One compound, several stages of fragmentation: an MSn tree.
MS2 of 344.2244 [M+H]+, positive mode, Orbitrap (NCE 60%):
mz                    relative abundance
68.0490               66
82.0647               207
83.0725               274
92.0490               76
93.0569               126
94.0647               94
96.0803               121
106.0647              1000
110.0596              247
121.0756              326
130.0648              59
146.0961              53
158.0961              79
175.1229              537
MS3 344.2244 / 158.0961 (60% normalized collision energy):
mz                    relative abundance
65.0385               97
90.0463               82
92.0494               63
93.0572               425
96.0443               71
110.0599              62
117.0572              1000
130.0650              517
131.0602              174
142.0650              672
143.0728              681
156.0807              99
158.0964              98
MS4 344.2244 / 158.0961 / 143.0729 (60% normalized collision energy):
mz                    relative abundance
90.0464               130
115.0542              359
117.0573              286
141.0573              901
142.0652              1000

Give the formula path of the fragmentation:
C19H27FN5+, minus C8H15FN4 gives C11H12N+, minus CH3 gives C10H9N+
Q: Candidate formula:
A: C19H26FN5
Q: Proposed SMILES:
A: c1cccnc1CN1CCCC(N(C)c2ncnc(C(C)C)c2F)C1
